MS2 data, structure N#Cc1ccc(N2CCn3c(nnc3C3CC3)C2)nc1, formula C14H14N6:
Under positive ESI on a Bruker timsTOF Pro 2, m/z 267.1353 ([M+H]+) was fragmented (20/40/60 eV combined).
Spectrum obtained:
strong (>30%): 267.1360 146.0717 122.0715
medium (5-30%): 68.0495 103.0291
weak (<5%): 119.0606 120.0572 144.0555 76.0183 158.0722
Ion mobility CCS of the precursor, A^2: 166.1
